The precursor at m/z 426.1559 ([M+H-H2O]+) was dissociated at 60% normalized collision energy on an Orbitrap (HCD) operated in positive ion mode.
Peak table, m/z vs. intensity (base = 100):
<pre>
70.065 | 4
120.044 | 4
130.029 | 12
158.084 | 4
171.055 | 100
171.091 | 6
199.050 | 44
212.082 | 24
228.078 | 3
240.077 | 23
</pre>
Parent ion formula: C24H20N5O3+. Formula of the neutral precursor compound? C24H21N5O4. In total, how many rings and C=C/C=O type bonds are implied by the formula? 17. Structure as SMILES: CC1NC2N(C1=O)c1ccccc1C21CC2C(=O)N(C)C(O1)c1nc3ccccc3c(=O)n12. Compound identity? Cottoquinazoline F. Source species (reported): Aspergillus fischeri.
